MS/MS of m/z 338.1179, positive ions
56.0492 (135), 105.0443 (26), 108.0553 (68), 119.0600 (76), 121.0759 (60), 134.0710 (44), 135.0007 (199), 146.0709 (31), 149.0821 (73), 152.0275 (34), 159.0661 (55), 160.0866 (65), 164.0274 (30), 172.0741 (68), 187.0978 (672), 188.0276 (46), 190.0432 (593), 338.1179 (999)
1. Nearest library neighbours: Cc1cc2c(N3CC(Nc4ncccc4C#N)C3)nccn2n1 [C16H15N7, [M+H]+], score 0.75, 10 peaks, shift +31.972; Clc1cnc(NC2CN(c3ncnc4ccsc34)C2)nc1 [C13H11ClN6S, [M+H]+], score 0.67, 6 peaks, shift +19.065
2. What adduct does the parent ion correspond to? [M+H]+
3. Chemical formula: C16H15N7S
4. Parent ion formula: C16H16N7S+
5. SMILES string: Cc1cc(NC2CN(c3ncnc4ccsc34)C2)n2nccc2n1
6. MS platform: Orbitrap ID-X
7. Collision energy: stepped or merged NCE 20/30/60
